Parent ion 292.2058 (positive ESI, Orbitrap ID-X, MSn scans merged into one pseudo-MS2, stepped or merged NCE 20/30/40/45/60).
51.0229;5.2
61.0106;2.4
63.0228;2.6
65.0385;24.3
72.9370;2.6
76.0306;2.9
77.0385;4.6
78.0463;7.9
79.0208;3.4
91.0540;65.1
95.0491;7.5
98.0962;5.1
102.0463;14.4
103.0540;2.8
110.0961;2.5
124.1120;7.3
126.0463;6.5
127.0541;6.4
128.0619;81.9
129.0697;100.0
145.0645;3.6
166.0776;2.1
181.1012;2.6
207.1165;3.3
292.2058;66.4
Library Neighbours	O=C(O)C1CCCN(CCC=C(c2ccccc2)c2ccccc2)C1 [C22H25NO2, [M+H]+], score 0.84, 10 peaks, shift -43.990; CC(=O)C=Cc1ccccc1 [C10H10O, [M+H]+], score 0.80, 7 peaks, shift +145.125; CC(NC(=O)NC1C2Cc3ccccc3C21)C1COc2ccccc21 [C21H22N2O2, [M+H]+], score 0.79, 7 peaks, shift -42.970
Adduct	[M+H-H2O]+
Candidate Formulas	C21H27NO (-0.6 ppm), C13H29ClFN5 (-1.5 ppm), C13H31N3O3S (+1.5 ppm), C18H28FNO2 (-4.3 ppm); 7 CHNOPSFCl formulas within 5 ppm
Formula	C21H27NO
Precursor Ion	C21H26N+
Diagnostic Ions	77.0385 = phenyl
Smiles	OC(CCCN1CCCCC1)(c1ccccc1)c1ccccc1
Name	Diphenidol
